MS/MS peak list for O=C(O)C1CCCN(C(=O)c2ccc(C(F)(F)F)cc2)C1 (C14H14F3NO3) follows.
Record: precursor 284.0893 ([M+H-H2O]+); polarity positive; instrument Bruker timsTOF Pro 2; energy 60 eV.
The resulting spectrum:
mz,intensity
75.024,6
95.029,5
95.032,2
125.021,7
145.026,100
149.022,3
173.036,6
Collision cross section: 157.4
